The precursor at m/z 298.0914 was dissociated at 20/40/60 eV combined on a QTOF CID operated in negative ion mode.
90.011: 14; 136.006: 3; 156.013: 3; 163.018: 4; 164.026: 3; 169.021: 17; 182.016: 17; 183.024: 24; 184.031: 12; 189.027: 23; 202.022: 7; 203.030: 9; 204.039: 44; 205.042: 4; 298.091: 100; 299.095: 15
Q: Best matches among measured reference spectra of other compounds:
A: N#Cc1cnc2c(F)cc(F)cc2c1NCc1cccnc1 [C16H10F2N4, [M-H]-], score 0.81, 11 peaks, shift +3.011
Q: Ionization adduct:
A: [M-H]-
Q: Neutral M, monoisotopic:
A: 299.0983
Q: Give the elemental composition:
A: C15H11F2N5
Q: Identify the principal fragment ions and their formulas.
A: 204.039 C10H4F2N3-, 189.027 C10H3F2N2-, 184.031 C10H3FN3-, 182.016 C10HFN3-, 169.021 C10H2FN2-
Q: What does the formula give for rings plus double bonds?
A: 12
Q: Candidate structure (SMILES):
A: Cn1cc(CNc2c(C#N)cnc3c(F)cc(F)cc23)cn1
Q: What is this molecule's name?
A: 6,8-difluoro-4-{[(1-methyl-1H-pyrazol-4-yl)methyl]amino}quinoline-3-carbonitrile
